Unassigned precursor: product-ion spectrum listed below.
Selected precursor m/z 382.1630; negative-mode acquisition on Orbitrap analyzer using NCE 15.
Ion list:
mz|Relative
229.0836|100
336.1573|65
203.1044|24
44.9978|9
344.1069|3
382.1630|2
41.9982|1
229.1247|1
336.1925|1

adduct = [M+HCOO]-
formula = C17H19N7O
groups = urea, benzene ring, pyrazole
smiles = Cc1ccc(NC(=O)NCCNc2ccc(-n3cccn3)nn2)cc1
